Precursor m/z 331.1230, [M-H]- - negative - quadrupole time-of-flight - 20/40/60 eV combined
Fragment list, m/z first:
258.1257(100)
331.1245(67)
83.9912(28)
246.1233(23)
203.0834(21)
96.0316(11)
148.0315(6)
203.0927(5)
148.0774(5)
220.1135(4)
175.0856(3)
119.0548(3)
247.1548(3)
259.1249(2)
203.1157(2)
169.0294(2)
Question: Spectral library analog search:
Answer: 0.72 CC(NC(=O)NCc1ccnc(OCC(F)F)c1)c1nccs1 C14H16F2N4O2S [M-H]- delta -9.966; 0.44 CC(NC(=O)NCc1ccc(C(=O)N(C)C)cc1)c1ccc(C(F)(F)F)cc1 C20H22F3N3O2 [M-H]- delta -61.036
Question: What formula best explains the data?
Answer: C16H20N4O2S
Question: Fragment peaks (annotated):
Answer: 246.1233 C13H16N3O2-, 203.0834 C11H11N2O2-, 148.0774 C9H10NO-, 83.9912 C3H2NS-
Question: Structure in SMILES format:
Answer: CC(NC(=O)NCc1ccc(OCC2CC2)nc1)c1nccs1
